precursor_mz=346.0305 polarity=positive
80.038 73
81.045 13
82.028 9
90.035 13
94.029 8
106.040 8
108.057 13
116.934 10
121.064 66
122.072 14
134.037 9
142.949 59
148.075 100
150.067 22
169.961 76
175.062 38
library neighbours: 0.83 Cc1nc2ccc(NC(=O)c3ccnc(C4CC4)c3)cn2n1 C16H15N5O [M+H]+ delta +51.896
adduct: [M+H]+
formula: C14H12BrN5O
precursor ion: C14H13BrN5O+
groups: amide, pyridine, aryl bromide
smiles: Cc1nc2ccc(NC(=O)c3cncc(Br)c3C)cn2n1
instrument: Bruker timsTOF Pro 2
collision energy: 60 eV
ccs: 178.4
